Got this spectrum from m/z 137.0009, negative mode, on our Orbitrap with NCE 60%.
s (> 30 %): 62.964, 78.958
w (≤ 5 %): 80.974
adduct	[M-H]-
precursor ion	C3H6O4P-
fragments	80.974 H2O3P-, 78.958 O3P-, 62.964 O2P-
formula	C3H7O4P
name	Fosfomycin
smiles	CC1OC1P(=O)(O)O
main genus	Streptomyces
